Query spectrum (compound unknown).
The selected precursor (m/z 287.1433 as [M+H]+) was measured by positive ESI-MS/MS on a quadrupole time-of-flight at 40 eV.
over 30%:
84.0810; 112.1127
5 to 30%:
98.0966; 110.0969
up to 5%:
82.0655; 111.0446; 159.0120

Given [M+H]+, one obtains M = 287.1433 - 1.0073 = 286.1360 Da.
27 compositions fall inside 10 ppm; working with C13H22N2O3S (+3.2 ppm; RDBE 4).
Product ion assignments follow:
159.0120 C6H7O3S+, loss of C7H16N2
112.1127 C7H14N+, loss of C6H9NO3S
110.0969 C7H12N+, loss of C6H11NO3S
98.0966 C6H12N+, loss of C7H11NO3S
84.0810 C5H10N+, loss of C8H13NO3S
82.0655 C5H8N+, loss of C8H15NO3S
Structure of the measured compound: N-[(1-ethylpyrrolidin-2-yl)methyl]-2,5-dimethylfuran-3-sulfonamide, C13H22N2O3S, CCN1CCCC1CNS(=O)(=O)c1cc(C)oc1C.
